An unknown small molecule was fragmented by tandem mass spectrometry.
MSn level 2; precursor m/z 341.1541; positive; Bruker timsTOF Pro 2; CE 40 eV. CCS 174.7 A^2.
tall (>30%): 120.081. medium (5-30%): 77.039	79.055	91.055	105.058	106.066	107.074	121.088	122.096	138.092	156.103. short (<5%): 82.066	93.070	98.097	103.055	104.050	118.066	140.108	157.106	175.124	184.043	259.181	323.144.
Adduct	[M+H]+
Neutral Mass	340.1457
Precursor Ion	C16H25N2O4S+
Fragments	156.103 C8H14NO2+, 120.081 C8H10N+, 106.066 C7H8N+
Diagnostic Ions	77.039 = phenyl
Formula	C16H24N2O4S
Rdbe	6
Groups	carboxylic acid, aniline nitrogen, sulfonamide, benzene ring, piperidine
Smiles	CN(C)c1cccc(S(=O)(=O)N2CCC(CCC(=O)O)CC2)c1
